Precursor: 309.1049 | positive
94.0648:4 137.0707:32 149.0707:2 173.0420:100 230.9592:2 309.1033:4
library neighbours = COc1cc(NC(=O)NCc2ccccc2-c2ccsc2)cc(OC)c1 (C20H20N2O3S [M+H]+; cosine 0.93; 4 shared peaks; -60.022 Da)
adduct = [M+H]+
formula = C18H16N2OS
groups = urea; benzene ring; thiophene
smiles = O=C(NCc1ccccc1-c1ccsc1)Nc1ccccc1
instrument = Orbitrap ID-X
collision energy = NCE 15%
